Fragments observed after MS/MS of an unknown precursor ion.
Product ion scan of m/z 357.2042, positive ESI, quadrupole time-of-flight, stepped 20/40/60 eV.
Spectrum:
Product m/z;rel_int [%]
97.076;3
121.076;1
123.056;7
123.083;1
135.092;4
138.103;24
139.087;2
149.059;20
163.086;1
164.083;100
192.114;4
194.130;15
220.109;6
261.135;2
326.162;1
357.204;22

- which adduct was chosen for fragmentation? [M+H]+
- MolecularFormula: C18H24N6O2
- Canonical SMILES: CCc1cc(NC(=O)C2CC(=O)N(C)C2c2cnn(C)c2C)nc(C)n1
